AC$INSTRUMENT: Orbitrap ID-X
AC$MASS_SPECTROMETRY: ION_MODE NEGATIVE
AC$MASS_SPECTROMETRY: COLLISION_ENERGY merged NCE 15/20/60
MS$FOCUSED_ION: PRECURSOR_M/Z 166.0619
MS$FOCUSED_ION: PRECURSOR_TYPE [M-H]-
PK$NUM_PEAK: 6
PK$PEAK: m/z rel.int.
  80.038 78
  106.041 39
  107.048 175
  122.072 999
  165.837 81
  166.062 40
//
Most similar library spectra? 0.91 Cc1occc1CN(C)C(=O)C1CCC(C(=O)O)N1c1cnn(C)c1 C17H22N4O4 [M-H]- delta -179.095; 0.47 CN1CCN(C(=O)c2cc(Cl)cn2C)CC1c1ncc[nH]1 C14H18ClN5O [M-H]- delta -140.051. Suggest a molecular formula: C7H9N3O2. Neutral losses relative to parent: CO2 (carbon dioxide) to 122.072. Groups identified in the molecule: carboxylic acid, secondary amine, imidazole. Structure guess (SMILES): O=C(O)C1Cc2nc[nH]c2CN1. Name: Spinacine.
